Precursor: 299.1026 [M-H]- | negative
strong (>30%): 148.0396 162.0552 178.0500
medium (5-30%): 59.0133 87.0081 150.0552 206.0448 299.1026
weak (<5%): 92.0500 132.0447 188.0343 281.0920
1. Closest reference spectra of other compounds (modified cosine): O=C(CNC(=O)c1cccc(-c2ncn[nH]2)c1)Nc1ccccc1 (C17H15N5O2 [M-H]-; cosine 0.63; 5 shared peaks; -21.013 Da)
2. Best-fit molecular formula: C16H16N2O4
3. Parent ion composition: C16H15N2O4-
4. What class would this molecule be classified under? Benzenoids > Benzene and substituted derivatives
5. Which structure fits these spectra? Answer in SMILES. O=C(Nc1ccccc1)C(O)C(O)C(=O)Nc1ccccc1
6. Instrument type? Orbitrap ID-X
7. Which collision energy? NCE 20
